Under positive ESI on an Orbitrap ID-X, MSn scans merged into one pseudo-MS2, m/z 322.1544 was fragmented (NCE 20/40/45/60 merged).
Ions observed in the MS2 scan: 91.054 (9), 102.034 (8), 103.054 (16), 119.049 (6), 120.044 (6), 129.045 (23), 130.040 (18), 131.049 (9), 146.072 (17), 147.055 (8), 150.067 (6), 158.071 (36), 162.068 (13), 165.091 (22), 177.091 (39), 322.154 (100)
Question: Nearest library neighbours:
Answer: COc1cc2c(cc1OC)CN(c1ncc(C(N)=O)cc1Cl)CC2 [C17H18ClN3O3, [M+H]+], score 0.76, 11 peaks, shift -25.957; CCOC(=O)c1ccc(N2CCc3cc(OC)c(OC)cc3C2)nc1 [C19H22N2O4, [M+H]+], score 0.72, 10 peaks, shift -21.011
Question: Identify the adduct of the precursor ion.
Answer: [M+H]+
Question: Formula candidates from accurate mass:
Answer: C14H20ClN7 (+0.8 ppm), C19H19N3O2 (-1.9 ppm), C11H21ClFN7O (-2.8 ppm); 18 CHNOPSFCl formulas within 5 ppm
Question: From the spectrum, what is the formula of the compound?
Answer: C19H19N3O2
Question: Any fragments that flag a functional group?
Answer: 91.054 = benzyl/tropylium
Question: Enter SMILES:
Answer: COc1cc2c(cc1OC)CN(c1cnc3ccccc3n1)CC2
